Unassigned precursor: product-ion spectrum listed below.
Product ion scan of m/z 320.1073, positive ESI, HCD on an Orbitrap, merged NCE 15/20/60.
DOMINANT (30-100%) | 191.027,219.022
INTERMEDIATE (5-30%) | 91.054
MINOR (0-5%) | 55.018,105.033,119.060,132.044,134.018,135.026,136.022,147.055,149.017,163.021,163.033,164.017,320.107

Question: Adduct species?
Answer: [M+H]+
Question: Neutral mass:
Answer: 319.0991
Question: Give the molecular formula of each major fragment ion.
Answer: 219.022 C10H7N2O2S+, 191.027 C9H7N2OS+
Question: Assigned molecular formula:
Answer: C15H17N3O3S
Question: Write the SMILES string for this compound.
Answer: O=C(CSc1ccc(-c2ccco2)nn1)NCC1CCCO1
